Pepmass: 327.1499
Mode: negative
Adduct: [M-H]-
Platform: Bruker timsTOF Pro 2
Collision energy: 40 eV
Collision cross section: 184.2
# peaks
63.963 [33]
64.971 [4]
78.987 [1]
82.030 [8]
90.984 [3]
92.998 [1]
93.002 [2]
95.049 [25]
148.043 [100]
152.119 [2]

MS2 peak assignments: 148.043 C5H10NO2S-, 95.049 C6H7O-, 82.030 C4H4NO-, 64.971 HO2S-, 63.963 O2S-. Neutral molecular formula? C14H24N4O3S. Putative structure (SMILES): CCC(C)n1nc(NC(=O)N2CCCS(=O)(=O)CC2)cc1C.
